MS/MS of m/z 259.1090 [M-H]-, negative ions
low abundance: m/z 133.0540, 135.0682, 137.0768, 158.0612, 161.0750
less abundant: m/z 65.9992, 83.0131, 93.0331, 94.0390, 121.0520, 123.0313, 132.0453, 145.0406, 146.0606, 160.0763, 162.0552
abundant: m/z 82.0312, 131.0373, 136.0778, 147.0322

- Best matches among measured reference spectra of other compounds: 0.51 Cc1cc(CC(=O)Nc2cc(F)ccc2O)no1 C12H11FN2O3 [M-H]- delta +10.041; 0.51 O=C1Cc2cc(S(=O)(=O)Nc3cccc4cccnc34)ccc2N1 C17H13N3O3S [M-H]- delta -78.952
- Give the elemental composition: C14H16N2O3
- Major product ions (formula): 162.0552 C9H8NO2-; 147.0322 C8H5NO2-; 146.0606 C9H8NO-; 136.0778 C8H10NO-; 131.0373 C8H5NO-; 121.0520 C7H7NO-; 93.0331 C6H5O-; 82.0312 C4H4NO-
- Putative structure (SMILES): CCc1ccc(O)c(NC(=O)Cc2cc(C)on2)c1
- Name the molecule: N-(5-ethyl-2-hydroxyphenyl)-2-(5-methyl-1,2-oxazol-3-yl)acetamide
- MS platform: Bruker timsTOF Pro 2
- Collision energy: 60 eV
- CCS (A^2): 161.4
